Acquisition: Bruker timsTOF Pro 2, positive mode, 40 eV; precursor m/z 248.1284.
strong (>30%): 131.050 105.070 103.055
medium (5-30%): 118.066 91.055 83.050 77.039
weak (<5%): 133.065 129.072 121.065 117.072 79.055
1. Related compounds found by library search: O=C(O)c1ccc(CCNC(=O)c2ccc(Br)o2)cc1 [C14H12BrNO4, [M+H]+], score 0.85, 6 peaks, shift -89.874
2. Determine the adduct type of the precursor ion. [M+H]+
3. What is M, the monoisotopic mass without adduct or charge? 247.1208
4. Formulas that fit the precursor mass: C14H17NO3 (+1.1 ppm), C12H19F2NS (+2.0 ppm), C9H18ClN5O (+4.6 ppm), C8H18N5O2P (+5.3 ppm); 9 CHNOPSFCl formulas within 10 ppm
5. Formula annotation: C14H17NO3
6. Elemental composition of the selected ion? C14H18NO3+
7. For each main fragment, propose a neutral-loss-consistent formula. 131.050 C9H7O+; 105.070 C8H9+; 103.055 C8H7+
8. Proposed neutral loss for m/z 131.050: C5H11NO2
9. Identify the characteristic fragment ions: 91.055 = benzyl/tropylium; 77.039 = phenyl
10. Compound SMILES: CC1CC1C(=O)NCCc1cccc(C(=O)O)c1
